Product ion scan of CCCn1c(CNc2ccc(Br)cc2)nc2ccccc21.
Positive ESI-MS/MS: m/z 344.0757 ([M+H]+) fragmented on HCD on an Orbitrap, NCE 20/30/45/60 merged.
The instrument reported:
119.0600 4 C7H7N2+
131.0600 11 C8H7N2+
132.0679 15 C8H8N2+
132.0804 6
133.0632 6
133.0756 8 C8H9N2+
145.0757 23 C9H9N2+
158.0835 7 C10H10N2+
168.9646 42 C7H6Br+
173.1073 100 C11H13N2+
302.0288 7 C14H13BrN3+
344.0755 36 C17H19BrN3+
